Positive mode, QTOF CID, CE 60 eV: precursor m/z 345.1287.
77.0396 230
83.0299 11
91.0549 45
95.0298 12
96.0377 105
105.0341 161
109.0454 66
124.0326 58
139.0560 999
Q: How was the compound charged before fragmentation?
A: [M+H]+
Q: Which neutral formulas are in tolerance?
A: C15H21FN2O4S (+2.4 ppm), C14H23ClF2O5 (+3.5 ppm), C13H18F2N6OS (-4.8 ppm), C16H22F2N2S2 (+6.3 ppm), C21H16F4 (+7.6 ppm); 81 CHNOPSFCl formulas within 10 ppm
Q: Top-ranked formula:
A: C15H21FN2O4S
Q: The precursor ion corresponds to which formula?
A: C15H22FN2O4S+
Q: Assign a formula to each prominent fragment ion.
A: 139.0560 C8H8FO+; 124.0326 C7H5FO+; 109.0454 C7H6F+; 96.0377 C6H5F+
Q: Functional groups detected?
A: sulfone; methoxy; urea; benzene ring; aryl fluoride
Q: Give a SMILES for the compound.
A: C(=O)(NCC1CCS(=O)(=O)C1)N(C)Cc1ccc(OC)c(F)c1
Q: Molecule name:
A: 3-[(1,1-dioxo-1lambda6-thiolan-3-yl)methyl]-1-[(3-fluoro-4-methoxyphenyl)methyl]-1-methylurea
